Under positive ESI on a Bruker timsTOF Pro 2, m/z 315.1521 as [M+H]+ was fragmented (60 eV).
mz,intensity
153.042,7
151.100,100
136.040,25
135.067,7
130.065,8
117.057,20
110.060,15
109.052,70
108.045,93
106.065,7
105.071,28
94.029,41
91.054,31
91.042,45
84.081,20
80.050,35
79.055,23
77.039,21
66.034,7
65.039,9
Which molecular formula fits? C15H20F2N2O3. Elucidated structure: CC(C)Cc1cc(C(=O)N2CC(F)(F)CC2CO)cc(O)n1.
